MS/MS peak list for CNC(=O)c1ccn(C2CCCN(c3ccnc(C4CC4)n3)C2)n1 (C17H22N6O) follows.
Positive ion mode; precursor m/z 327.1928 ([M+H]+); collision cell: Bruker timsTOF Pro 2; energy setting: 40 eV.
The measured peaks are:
119.0608 27 C7H7N2+
135.0920 44 C8H11N2+
148.0876 120 C8H10N3+
174.1033 350 C10H12N3+
202.1348 999 C12H16N3+
327.1927 94 C17H23N6O+
